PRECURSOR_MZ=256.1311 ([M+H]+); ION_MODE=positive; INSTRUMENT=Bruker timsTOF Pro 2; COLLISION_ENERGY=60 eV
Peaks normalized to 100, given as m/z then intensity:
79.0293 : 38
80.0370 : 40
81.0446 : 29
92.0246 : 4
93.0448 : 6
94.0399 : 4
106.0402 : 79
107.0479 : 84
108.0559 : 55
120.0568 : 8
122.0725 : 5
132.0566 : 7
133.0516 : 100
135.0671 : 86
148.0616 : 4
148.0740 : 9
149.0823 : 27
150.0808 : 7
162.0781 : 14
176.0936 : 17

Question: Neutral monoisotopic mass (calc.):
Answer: 255.1232
Question: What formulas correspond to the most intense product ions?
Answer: 135.0671 C6H7N4+, 133.0516 C6H5N4+, 107.0479 C5H5N3+
Question: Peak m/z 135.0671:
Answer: C6H7N4+
Question: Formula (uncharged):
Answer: C12H13N7
Question: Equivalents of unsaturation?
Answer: 10
Question: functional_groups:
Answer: aniline nitrogen, imidazole, pyrimidine
Question: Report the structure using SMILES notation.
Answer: CN(Cc1ncccn1)c1ncnc2c1ncn2C
